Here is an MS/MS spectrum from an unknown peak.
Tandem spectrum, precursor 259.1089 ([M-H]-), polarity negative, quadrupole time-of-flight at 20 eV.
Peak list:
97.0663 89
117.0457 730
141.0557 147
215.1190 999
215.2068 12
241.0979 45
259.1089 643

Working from [M-H]-: M = 259.1089 + 1.0073 = 260.1162 Da.
Candidates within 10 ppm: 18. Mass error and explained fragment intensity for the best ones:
C14H16N2O3 +0.3 ppm, 99%
C8H17N6O2P +4.3 ppm, 99%
C12H21O4P -6.0 ppm, 99%
C7H13FN8O2 +6.3 ppm, 99%
C13H21ClO3 -6.7 ppm, 99%
Fragment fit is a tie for C14H16N2O3 and C12H21O4P. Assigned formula C14H16N2O3 (+0.3 ppm, RDBE 8).
Fragments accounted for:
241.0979 C14H13N2O2-, loss of water (H2O)
215.1190 C13H15N2O-, loss of carbon dioxide (CO2)
141.0557 C7H9O3-, loss of C7H6N2
117.0457 C7H5N2-, loss of C7H10O3
97.0663 C6H9O-, loss of C8H6N2O2
Structural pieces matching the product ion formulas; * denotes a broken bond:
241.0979 *C(=O)CC(C)(C)CC(=O)Nc1cccc(C#N)c1
215.1190 *CC(C)(C)CC(=O)Nc1cccc(C#N)c1
141.0557 *C(=O)CC(C)(C)CC(=O)O
117.0457 *Nc1cccc(C#N)c1
With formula C14H16N2O3, the structure that explains the spectrum is CC(C)(CC(=O)O)CC(=O)Nc1cccc(C#N)c1.
